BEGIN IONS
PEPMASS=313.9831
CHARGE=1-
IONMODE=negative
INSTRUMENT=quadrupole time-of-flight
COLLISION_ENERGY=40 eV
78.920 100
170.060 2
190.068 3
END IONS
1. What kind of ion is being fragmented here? [M-H]-
2. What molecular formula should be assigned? C12H11BrFNO3
3. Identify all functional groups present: carboxylic acid, amide, benzene ring, aryl fluoride, aryl bromide
4. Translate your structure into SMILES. O=C(O)C1CC1C(=O)NCc1cc(F)cc(Br)c1
5. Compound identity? 2-{[(3-bromo-5-fluorophenyl)methyl]carbamoyl}cyclopropane-1-carboxylic acid
